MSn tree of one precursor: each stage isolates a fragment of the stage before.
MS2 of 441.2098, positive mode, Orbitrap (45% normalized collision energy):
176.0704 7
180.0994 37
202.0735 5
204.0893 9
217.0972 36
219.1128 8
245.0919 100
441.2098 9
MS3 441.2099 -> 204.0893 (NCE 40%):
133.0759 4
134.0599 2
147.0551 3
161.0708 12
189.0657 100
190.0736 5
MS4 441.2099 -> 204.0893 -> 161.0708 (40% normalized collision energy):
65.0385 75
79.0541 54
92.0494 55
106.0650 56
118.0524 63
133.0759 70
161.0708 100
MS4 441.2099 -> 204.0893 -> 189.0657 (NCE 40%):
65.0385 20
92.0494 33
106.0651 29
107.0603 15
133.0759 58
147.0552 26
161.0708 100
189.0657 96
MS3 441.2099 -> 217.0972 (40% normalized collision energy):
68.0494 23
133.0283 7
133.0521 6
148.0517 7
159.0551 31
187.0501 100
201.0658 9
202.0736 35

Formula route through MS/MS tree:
C21H28F3N4O3+ -(C10H16F3N2O)-> C11H12N2O2+ -(C2H3O)-> C9H9N2O+
C21H28F3N4O3+ -(C10H16F3N2O)-> C11H12N2O2+ -(CH3)-> C10H9N2O2+
C21H28F3N4O3+ -(C9H15F3N2O)-> C12H13N2O2+
- Give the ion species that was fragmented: [M+H]+
- What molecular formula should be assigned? C21H27F3N4O3
- Structure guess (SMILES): COc1ccc(OC)c(-c2cc(C(=O)NCC3CCN(CC(F)(F)F)CC3)n(C)n2)c1
